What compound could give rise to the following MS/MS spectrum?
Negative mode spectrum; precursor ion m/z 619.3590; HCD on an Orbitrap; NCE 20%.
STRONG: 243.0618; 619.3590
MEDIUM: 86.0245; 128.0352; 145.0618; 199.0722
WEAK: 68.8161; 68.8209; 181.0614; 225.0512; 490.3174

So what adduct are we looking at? [M-H]-. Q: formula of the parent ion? C33H51N2O9-. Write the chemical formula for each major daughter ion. 243.0618 C9H11N2O6-; 199.0722 C8H11N2O4-; 145.0618 C5H9N2O3-. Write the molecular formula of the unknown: C33H52N2O9. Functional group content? carboxylic acid, ester, amide, primary amine, steroid-type tetracycle. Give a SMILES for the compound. CC(CCC(=O)O)C1CCC2C3CCC4CC(OC(=O)C(CC(=O)O)NC(=O)CCC(N)C(=O)O)CCC4(C)C3CCC12C. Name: GSTO-IN-2.
